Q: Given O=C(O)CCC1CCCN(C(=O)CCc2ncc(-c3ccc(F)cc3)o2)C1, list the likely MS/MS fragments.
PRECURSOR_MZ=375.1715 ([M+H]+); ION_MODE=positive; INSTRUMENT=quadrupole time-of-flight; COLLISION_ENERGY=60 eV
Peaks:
strong (>30%): 121.0453
medium (5-30%): 101.0389 135.0608 176.0508 [C10H7FNO+]
weak (<5%): 96.0812 [C6H10N+] 123.0244 190.0668 [C11H9FNO+]
Ion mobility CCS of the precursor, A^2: 192.3
